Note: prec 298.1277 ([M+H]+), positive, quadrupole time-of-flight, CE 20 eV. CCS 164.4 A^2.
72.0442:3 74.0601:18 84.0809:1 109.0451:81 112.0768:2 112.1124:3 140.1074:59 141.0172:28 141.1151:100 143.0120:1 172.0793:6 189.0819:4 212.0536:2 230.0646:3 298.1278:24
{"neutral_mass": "297.1199", "formula": "C15H20FNO2S", "fragments": "141.1151 C8H15NO+; 141.0172 C7H6FS+; 140.1074 C8H14NO+; 109.0451 C7H6F+; 74.0601 C3H8NO+", "diagnostic_ions": "109.0451 = fluorobenzyl", "smiles": "CC(C(=O)NC1CCCC1)S(=O)Cc1ccccc1F"}
